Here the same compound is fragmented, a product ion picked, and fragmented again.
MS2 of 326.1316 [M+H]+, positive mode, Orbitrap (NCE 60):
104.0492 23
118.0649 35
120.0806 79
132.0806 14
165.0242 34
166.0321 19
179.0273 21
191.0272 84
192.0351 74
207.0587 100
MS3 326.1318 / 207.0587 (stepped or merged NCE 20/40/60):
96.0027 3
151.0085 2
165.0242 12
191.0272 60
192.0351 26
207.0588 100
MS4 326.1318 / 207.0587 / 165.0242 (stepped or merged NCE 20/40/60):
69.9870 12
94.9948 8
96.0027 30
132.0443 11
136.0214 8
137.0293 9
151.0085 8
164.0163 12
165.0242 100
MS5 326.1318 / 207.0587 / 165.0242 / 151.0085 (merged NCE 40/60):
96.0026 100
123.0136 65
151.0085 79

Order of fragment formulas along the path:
C18H20N3OS+, minus C8H9N gives C10H11N2OS+, minus C2H4N gives C8H7NOS+, minus CH2 gives C7H5NOS+
Formula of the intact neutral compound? C18H19N3OS. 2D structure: COc1cccc2sc(N3CCN(c4ccccc4)CC3)nc12.
